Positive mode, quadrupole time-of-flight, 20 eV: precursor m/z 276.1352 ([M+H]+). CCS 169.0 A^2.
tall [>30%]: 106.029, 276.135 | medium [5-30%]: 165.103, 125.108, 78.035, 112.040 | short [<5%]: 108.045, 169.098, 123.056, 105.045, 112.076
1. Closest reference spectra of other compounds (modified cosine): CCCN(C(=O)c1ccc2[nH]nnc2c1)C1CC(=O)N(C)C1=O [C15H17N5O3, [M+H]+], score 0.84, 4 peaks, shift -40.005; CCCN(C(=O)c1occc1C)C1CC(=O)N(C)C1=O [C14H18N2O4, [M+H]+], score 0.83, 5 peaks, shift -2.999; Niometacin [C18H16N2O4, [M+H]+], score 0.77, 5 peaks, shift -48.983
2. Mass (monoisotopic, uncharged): 275.1270
3. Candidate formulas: C14H17N3O3 (+3.4 ppm), C12H14FN7 (-5.6 ppm), C14H17F4N (-6.5 ppm); 18 CHNOPSFCl formulas within 10 ppm
4. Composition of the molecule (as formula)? C14H17N3O3
5. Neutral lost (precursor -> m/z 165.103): C5H5NO2
6. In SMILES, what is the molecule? CCCN(C(=O)c1cccnc1)C1CC(=O)N(C)C1=O
